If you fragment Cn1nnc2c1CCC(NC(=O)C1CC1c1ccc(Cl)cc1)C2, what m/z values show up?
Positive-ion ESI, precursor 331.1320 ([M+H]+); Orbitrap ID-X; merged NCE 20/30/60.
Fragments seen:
high: [93.0574 [C6H7N+] / 108.0807 [C7H10N+] / 144.0573]
mid: [67.0542 / 94.0650 [C6H8N+] / 106.0653 [C7H8N+] / 115.0545 [C9H7+] / 116.0625 [C9H8+] / 125.1072 / 136.0872 [C7H10N3+] / 179.0258 [C10H8ClO+] / 196.0523 [C10H11ClNO+] / 262.0994 / 303.1259 / 331.1317 [C17H20ClN4O+]]
low: [79.0543 [C6H7+] / 91.0543 [C7H7+] / 125.0154 [C7H6Cl+] / 151.0310 [C9H8Cl+] / 210.0681 [C11H13ClNO+]]
